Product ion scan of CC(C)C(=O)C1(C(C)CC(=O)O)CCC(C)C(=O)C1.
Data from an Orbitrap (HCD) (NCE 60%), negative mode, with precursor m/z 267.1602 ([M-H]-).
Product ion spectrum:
Mass	83.0499	85.0291	85.0655	91.0549	95.0500	107.0499	109.0655	111.0812	124.0524	138.0683	139.0761	151.1124	163.1125	181.1230
I(rel)	0.09	0.62	0.19	0.07	0.07	0.16	1.00	0.38	0.08	0.95	0.14	0.11	0.26	0.12
